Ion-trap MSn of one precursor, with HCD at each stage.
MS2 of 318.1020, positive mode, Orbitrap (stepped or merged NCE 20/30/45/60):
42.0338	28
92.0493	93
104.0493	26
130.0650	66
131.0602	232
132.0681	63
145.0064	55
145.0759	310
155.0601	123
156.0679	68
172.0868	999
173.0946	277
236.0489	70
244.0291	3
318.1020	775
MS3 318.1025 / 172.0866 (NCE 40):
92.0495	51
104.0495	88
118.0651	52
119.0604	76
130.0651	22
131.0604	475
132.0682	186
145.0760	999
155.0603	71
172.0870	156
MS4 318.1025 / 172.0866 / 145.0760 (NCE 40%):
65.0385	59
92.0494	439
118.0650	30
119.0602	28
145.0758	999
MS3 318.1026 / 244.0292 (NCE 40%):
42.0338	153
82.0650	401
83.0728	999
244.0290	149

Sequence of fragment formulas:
C14H16N5O2S+, minus C4H6N2O2S gives C10H10N3+, minus CHN gives C9H9N2+
{"adduct": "[M+H]+", "formula": "C14H15N5O2S", "smiles": "c1(S(=O)(=O)Nc2cc(C)nn2-c2ccccc2)cnn(C)c1"}
